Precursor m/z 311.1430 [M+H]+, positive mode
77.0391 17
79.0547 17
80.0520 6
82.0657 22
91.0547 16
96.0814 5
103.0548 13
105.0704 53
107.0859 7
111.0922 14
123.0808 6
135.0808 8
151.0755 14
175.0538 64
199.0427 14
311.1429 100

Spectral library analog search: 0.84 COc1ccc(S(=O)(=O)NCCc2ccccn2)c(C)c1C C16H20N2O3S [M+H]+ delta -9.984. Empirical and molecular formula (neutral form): C15H22N2O3S. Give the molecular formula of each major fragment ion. 175.0538 C6H11N2O2S+, 105.0704 C8H9+, 82.0657 C5H8N+, 79.0547 C6H7+, 77.0391 C6H5+. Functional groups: methoxy, secondary amine, sulfonamide, benzene ring, pyrrolidine. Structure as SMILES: COc1cc(C)cc(C)c1S(=O)(=O)N1CCC2CNCC21. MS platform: Bruker timsTOF Pro 2. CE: stepped 20/40/60 eV. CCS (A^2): 170.1.
